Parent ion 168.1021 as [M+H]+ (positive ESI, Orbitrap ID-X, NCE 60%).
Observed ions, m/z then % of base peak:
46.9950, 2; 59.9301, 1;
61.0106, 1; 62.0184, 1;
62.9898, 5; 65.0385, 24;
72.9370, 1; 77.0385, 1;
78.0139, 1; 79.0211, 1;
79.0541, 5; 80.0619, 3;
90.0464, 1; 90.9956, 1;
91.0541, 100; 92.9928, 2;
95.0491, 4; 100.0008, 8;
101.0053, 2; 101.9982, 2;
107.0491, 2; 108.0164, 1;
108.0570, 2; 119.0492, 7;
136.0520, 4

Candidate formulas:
C9H13NO2 (+1.2 ppm)
What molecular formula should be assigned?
C9H13NO2
Report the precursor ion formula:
C9H14NO2+
Identify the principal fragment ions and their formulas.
119.0492 C8H7O+, 95.0491 C6H7O+, 91.0541 C7H7+, 79.0541 C6H7+, 65.0385 C5H5+
Class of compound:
Phenols / Methoxyphenols
Record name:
4-(2-Aminoethyl)-2-methoxyphenol
Structure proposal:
c1(O)ccc(CCN)cc1OC
Usual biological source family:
Cactaceae
